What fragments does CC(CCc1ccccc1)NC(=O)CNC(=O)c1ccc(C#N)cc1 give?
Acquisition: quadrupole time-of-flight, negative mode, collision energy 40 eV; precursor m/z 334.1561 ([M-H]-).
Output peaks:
[102.036,1.00] C7H4N-
[141.046,0.15] C9H5N2-
[159.057,0.11] C9H7N2O-
[231.114,0.09] C13H15N2O2-
[203.120,0.05] C12H15N2O-
[157.040,0.04] C9H5N2O-
[185.037,0.03] C10H5N2O2-
[104.053,0.02] C7H6N-
CCS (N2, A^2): 184.8
